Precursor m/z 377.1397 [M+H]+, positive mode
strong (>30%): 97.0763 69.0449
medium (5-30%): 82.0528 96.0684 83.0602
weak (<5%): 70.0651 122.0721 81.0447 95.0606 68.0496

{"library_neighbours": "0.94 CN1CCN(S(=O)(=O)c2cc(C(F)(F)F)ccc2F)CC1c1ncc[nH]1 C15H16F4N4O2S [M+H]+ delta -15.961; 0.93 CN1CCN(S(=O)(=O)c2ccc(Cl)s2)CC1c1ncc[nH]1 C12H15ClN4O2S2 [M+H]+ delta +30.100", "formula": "C16H20N6O3S", "rdbe": "10", "groups": "tertiary amine, sulfonamide, pyridine, piperazine, imidazole", "smiles": "C(C)c1noc2ncc(S(=O)(=O)N3CCN(C)C(c4ncc[nH]4)C3)cc12", "instrument": "Bruker timsTOF Pro 2", "collision_energy": "60 eV", "ccs": "190.1"}
